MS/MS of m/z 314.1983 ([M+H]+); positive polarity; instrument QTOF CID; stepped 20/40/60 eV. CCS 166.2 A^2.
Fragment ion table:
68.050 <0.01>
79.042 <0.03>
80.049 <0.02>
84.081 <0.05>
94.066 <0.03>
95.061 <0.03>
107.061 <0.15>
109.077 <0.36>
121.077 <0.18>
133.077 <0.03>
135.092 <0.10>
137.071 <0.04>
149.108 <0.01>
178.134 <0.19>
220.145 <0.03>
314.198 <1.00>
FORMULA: C17H23N5O
SMILES: C1CCN(c2ccncc2)CCN1C(=O)Cc1c(C)n[nH]c1C
